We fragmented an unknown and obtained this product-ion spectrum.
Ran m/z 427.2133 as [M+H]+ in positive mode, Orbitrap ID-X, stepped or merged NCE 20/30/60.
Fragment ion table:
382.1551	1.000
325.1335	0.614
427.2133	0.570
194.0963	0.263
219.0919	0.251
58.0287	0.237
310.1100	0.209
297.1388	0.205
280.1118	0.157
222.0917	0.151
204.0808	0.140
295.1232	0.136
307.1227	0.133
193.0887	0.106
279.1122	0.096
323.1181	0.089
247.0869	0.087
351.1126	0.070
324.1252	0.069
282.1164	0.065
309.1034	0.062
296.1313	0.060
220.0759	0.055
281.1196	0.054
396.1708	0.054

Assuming [M+H]+, what neutral mass results? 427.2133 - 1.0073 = 426.2060 Da.
59 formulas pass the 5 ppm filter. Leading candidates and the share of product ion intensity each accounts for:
C19H31F4N2O2P +0.2 ppm, 75%
C17H28FN8O2P +0.8 ppm, 88%
C26H26N4O2 +1.0 ppm, 97%
C16H24F2N10O2 +2.0 ppm, 77%
C18H30N6O4S +2.6 ppm, 76%
We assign C26H26N4O2, which fits the MS/MS peaks best (+1.0 ppm; RDBE = 16).
Taking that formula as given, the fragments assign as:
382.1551 C24H20N3O2+, loss of dimethylamine or ethylamine (C2H7N)
325.1335 C22H17N2O+, loss of C4H10N2O
219.0919 C15H11N2+, loss of C11H16N2O2
194.0963 C14H12N+, loss of C12H15N3O2
58.0287 C2H4NO+, loss of C24H23N3O
Bond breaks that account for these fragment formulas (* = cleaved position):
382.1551 *Cc1cccc(N=C(c2ccccc2)c2c(O)[nH]c3cc(C(=O)NC)ccc23)c1
325.1335 *Cc1cccc(N=C(c2ccccc2)c2c(O)[nH]c3cc(*)ccc23)c1
194.0963 *Cc1cccc(N=C(*)c2ccccc2)c1
58.0287 *C(=O)NC
The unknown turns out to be MEK inhibitor; its formula is C26H26N4O2 and its SMILES is CNC(=O)c1ccc2c(C(=Nc3cccc(CN(C)C)c3)c3ccccc3)c(O)[nH]c2c1.
